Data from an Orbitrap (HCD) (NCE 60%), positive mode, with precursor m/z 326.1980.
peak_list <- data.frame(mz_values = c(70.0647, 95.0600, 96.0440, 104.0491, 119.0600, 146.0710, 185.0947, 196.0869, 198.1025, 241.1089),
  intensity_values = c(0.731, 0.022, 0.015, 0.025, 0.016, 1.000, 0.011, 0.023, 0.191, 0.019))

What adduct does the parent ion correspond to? [M+H]+. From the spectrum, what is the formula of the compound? C18H23N5O. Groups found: urea; benzene ring; pyrrolidine. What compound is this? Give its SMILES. O=C(NC1CCCC1)N1CCCC1c1nc(-c2ccccc2)n[nH]1.
